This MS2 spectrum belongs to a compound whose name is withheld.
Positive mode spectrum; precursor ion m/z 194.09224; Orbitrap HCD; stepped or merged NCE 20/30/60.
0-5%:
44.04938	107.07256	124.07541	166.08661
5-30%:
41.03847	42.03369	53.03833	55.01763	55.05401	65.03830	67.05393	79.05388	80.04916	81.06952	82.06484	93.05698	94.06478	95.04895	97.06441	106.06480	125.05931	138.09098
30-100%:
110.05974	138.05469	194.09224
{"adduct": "[M+H-H2O]+", "fragments": "95.04895 C6H7O+; 79.05388 C6H7+; 55.05401 C4H7+; 55.01763 C3H3O+; 53.03833 C4H5+", "formula": "C9H13N3O3", "smiles": "Cn1cc(C2OCCCC2C(=O)O)nn1"}
